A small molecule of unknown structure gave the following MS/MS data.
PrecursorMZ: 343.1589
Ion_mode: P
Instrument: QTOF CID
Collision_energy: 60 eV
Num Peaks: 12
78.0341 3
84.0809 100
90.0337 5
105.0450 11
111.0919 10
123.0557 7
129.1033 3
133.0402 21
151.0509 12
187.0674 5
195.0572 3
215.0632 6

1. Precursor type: [M+H]+
2. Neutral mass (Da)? 342.1503
3. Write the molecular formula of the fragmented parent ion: C15H21F2N4O3+
4. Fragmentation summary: 133.0402 C7H5N2O+; 123.0557 C6H7N2O+; 111.0919 C6H11N2+; 105.0450 C6H5N2+; 84.0809 C5H10N+
5. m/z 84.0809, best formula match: C5H10N+
6. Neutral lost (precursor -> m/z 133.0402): C8H16F2N2O2
7. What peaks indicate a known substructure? 84.0809 = tetrahydropyridinium (piperidine type)
8. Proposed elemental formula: C15H20F2N4O3
9. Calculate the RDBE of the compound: 7
10. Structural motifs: lactam; urea; pyridine
11. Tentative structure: C1(C)CCNC(=O)C1NC(=O)NCc1ccnc(OCC(F)F)c1
12. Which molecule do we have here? 1-{[2-(2,2-difluoroethoxy)pyridin-4-yl]methyl}-3-(4-methyl-2-oxopiperidin-3-yl)urea
